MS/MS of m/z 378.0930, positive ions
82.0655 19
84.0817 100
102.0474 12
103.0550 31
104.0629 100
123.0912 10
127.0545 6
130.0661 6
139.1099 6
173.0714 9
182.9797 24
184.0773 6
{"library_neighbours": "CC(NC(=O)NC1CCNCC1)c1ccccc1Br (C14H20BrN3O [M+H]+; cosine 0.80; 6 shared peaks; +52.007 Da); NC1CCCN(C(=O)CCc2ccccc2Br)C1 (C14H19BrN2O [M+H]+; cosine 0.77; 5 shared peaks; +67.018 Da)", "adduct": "[M+H]+", "neutral_mass": "377.0851", "formula": "C16H20BrN5O", "smiles": "CC(NC(=O)c1cn(C2CCNCC2)nn1)c1ccccc1Br", "instrument": "Bruker timsTOF Pro 2", "collision_energy": "60 eV", "ccs": "193.7"}
